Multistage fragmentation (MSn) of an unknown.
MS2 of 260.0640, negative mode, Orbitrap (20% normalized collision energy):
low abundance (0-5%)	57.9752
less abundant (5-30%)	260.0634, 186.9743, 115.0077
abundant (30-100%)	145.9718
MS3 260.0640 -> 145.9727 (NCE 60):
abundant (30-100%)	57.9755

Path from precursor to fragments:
C8H14N5OS2- -(C6H12NO)-> C2H2N4S2-
{"adduct": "[M-H]-", "formula": "C8H15N5OS2", "smiles": "CCN(CC)C(=O)CSc1n[nH]c(=S)n1N"}
